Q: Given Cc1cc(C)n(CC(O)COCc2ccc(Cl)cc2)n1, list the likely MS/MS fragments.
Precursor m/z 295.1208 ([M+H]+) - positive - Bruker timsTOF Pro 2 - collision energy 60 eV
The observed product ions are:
m/z	Relative
89.0391	0.30
90.0464	0.11
99.0001	0.17
125.0156	1.00
CCS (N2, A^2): 166.5
